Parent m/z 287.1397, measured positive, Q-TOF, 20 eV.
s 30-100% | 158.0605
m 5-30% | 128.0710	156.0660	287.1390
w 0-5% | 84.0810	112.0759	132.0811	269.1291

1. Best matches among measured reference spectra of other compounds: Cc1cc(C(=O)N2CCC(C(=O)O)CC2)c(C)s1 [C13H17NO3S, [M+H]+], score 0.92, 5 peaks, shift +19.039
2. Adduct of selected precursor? [M+H]+
3. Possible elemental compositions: C16H18N2O3 (+2.4 ppm), C8H22N4O5S (+4.7 ppm), C14H15FN6 (-6.3 ppm); 30 CHNOPSFCl formulas within 10 ppm
4. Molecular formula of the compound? C16H18N2O3
5. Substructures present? carboxylic acid; amide; benzene ring; indole; piperidine
6. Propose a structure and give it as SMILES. Cn1c(C(=O)N2CCCC(C(=O)O)C2)cc2ccccc21
